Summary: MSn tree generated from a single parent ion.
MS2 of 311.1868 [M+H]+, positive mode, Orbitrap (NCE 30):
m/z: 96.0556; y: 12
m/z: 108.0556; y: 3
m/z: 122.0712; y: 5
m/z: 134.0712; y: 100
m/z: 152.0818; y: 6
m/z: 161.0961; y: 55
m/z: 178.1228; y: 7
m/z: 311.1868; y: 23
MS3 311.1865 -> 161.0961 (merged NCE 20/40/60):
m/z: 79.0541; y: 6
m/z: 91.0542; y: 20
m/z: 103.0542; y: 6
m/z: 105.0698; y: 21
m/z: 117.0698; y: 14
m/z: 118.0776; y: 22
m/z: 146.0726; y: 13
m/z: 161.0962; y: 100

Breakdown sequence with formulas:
C18H23N4O+ -(C7H10N4)-> C11H13O+
FORMULA	C18H22N4O
SMILES	CC(C)(C)c1ccc(C(=O)N2CC(Nc3ccncn3)C2)cc1
